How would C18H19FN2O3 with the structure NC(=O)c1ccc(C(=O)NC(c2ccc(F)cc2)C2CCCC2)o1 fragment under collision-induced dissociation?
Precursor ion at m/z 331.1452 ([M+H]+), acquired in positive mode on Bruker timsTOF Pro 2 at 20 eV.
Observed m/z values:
s [above 30% of base peak] at m/z 109.0448 [C7H6F+]	155.0451 [C6H7N2O3+]	177.1084 [C12H14F+].
m [5-30%] at m/z 166.0982.
w [below 5%] at m/z 81.0706 [C6H9+]	138.0191 [C6H4NO3+].
Ion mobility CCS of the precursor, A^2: 180.4
